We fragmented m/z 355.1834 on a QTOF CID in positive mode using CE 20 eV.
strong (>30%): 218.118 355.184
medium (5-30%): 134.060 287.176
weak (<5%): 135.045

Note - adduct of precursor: [M+H]+
How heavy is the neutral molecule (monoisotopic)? 354.1755
Predicted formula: C18H24F2N2O3
Fragment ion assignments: 218.118 C13H16NO2+; 134.060 C8H8NO+
Functional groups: amide; benzene ring; pyrrolidine
SMILES: Cc1cc(C(=O)N2CCC(OC(F)F)C2)ccc1NC(=O)CC(C)C
Which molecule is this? N-{4-[(3S)-3-(difluoromethoxy)pyrrolidine-1-carbonyl]-2-methylphenyl}-3-methylbutanamide
